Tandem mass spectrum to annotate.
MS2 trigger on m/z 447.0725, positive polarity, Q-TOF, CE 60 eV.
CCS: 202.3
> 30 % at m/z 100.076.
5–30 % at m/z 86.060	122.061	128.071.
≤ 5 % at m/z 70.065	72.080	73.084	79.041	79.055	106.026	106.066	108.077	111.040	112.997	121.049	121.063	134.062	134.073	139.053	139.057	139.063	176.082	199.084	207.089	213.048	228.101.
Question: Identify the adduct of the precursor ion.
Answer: [M+Na]+
Question: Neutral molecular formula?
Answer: C19H21ClN2O5S
Question: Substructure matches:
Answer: amide; aniline nitrogen; sulfonamide; benzene ring; morpholine; aryl chloride
Question: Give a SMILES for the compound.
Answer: CN(c1ccc(OCC(=O)N2CCOCC2)cc1)S(=O)(=O)c1ccc(Cl)cc1
Question: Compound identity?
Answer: 4-chloro-N-methyl-N-{4-[2-(morpholin-4-yl)-2-oxoethoxy]phenyl}benzene-1-sulfonamide
